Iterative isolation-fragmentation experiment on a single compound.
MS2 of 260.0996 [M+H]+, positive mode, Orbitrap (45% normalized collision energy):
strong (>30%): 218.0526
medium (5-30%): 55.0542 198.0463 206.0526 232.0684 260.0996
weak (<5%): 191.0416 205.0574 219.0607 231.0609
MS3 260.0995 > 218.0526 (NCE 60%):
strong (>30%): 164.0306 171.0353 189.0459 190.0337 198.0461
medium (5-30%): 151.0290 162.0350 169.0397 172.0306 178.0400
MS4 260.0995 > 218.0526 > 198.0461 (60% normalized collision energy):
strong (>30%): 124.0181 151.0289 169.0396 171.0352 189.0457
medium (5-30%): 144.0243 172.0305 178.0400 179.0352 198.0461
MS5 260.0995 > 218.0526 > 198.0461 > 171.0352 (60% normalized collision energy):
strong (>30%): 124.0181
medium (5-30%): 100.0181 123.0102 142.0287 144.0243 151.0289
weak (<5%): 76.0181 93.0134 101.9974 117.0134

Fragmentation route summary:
C14H12F2N3+ -(C3H6)-> C11H6F2N3+ -(FH)-> C11H5FN3+ -(CHN)-> C10H4FN2+
{"formula": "C14H11F2N3", "smiles": "N#Cc1cnc2c(F)cc(F)cc2c1N1CCCC1"}
